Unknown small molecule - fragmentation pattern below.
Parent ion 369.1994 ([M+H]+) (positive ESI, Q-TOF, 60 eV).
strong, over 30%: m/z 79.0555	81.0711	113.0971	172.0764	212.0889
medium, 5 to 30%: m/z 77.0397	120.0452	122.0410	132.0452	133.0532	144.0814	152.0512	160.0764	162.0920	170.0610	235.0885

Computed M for [M+H]+: 369.1994 - 1.0073 = 368.1921
Formula: C19H26F2N2O3, +2.6 ppm, RDBE 7 (one of 53 candidates at 10 ppm).
Interpreting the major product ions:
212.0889 C11H12F2NO+, loss of C8H15NO2
113.0971 C7H13O+, loss of C12H14F2N2O2
81.0711 C6H9+, loss of C13H18F2N2O3
Putative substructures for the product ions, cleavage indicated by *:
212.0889 *C1CCN(c2ccccc2OC(F)F)C1
113.0971 *C1(OC)CCCCC1
81.0711 *C1(*)CCCCC1
Identification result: N-{1-[2-(difluoromethoxy)phenyl]pyrrolidin-3-yl}-1-methoxycyclohexane-1-carboxamide (C19H26F2N2O3) with SMILES COC1(C(=O)NC2CCN(c3ccccc3OC(F)F)C2)CCCCC1.
